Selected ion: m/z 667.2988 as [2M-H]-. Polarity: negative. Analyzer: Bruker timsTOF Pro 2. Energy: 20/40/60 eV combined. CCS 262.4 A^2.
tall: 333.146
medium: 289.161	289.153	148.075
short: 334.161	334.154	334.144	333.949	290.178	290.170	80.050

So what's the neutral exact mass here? 334.1529
Formula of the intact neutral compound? C17H22N2O5
What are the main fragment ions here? 333.146 C17H21N2O5-, 148.075 C9H10NO-, 80.050 C5H6N-
Substructure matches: carboxylic acid; amide; pyridine
Structure, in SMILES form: O=C(NC(C(=O)O)C1CCCOC1)c1ccnc(OC2CCC2)c1
Assigned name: 2-[(2-cyclobutoxypyridin-4-yl)formamido]-2-(oxan-3-yl)acetic acid
